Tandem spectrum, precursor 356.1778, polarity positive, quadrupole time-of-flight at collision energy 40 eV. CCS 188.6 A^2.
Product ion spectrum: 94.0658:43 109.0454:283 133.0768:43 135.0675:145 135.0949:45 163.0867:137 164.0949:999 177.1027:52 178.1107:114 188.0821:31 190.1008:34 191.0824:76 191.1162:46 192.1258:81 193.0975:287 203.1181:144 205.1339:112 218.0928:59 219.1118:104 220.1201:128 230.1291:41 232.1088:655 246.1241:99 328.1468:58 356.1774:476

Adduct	[M+H]+
Neutral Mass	355.1696
Precursor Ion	C20H23FN3O2+
Fragments	232.1088 C12H14N3O2+, 193.0975 C10H13N2O2+, 164.0949 C9H12N2O+
Diagnostic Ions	109.0454 = fluorobenzyl
Formula	C20H22FN3O2
Rdbe	11
Groups	amide, benzene ring, pyridine, morpholine, aryl fluoride
Smiles	O=C(c1cncc(N2CCOCC2)c1)N(Cc1ccccc1F)C1CC1
